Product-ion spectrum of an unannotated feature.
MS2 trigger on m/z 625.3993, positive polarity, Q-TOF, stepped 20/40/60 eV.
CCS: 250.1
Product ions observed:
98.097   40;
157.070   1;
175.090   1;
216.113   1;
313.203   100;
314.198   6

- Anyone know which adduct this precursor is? [2M+H]+
- Top-ranked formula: C18H24N4O
- Propose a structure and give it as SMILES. N1CCCC(N(C)C(=O)Cc2ccc(-n3cccn3)cc2)CC1
